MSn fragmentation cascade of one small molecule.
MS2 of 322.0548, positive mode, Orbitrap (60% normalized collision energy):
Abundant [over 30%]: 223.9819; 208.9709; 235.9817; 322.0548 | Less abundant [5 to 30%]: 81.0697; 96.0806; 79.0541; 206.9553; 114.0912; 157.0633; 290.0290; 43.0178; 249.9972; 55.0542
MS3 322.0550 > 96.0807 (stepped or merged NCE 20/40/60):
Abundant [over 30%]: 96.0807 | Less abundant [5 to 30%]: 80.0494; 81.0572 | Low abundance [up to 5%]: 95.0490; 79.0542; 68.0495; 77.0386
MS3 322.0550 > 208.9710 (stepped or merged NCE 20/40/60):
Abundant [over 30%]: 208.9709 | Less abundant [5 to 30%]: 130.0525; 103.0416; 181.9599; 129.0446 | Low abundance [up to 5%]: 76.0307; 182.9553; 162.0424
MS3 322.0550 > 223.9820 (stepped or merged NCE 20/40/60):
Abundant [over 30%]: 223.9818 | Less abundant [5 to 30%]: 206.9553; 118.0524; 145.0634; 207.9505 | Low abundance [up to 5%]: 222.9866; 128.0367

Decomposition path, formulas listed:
C14H17BrN3O+ -(C8H7BrN2O)-> C6H10N+
C14H17BrN3O+ -(C6H11NO)-> C8H6BrN2+
C14H17BrN3O+ -(C6H10O)-> C8H7BrN3+
- State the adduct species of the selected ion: [M+H]+
- Assigned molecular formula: C14H16BrN3O
- Identify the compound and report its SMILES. OCC1CCCN(c2ncnc3ccc(Br)cc23)C1
- Proposed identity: [1-(6-bromoquinazolin-4-yl)piperidin-3-yl]methanol
